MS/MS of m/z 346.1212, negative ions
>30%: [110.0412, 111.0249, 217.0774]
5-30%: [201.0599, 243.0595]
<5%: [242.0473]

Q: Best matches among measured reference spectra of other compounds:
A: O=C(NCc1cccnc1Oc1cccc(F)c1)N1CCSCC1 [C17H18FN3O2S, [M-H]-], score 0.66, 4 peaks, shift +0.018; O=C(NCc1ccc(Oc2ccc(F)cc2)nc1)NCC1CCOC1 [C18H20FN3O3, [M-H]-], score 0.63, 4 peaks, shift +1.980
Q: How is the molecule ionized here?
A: [M+HCOO]-
Q: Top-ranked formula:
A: C16H16FN3O2
Q: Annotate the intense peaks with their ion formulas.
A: 243.0595 C13H8FN2O2-; 201.0599 C12H8FNO-; 111.0249 C6H4FO-
Q: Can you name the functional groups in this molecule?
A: urea, benzene ring, pyridine, aryl fluoride
Q: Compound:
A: 3-cyclopropyl-1-{[2-(3-fluorophenoxy)pyridin-3-yl]methyl}urea
Q: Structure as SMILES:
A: O=C(NCc1cccnc1Oc1cccc(F)c1)NC1CC1
Q: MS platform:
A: Bruker timsTOF Pro 2
Q: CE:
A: stepped 20/40/60 eV
Q: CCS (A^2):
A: 185.4
